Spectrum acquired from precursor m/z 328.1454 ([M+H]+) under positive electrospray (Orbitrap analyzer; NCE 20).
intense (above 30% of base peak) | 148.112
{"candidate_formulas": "C18H18FN3O2 (-0.6 ppm), C12H26ClN3O3S (-0.7 ppm), C15H19F2N3O3 (-4.0 ppm), C13H21N5O3S (+4.9 ppm); 22 CHNOPSFCl formulas within 5 ppm", "formula": "C18H18FN3O2", "precursor_ion": "C18H19FN3O2+", "fragments": "148.112 C10H14N+", "smiles": "NC(=O)c1cc(NC(=O)NC2(Cc3ccccc3)CC2)ccc1F"}
